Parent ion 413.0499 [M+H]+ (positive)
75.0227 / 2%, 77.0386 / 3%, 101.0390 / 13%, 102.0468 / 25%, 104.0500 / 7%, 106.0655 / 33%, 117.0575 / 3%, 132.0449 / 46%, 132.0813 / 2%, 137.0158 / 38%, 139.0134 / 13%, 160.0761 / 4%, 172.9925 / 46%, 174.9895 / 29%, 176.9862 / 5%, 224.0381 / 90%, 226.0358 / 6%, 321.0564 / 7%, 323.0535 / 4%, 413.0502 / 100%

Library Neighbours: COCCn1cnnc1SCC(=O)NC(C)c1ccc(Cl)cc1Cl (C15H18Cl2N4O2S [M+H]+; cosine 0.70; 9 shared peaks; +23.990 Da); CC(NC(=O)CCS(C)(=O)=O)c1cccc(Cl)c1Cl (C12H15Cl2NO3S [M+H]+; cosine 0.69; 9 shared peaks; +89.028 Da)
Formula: C18H18Cl2N2O3S
Fragments: 224.0381 C10H10NO3S+; 172.9925 C8H7Cl2+; 137.0158 C8H6Cl+; 132.0449 C8H6NO+; 106.0655 C7H8N+
Groups: amide; aniline nitrogen; sulfonamide; benzene ring; aryl chloride
Smiles: c1(N2CCCS2(=O)=O)ccc(C(=O)NCCc2ccc(Cl)cc2Cl)cc1
Instrument: Bruker timsTOF Pro 2
Collision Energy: stepped 20/40/60 eV
Ccs: 197.9
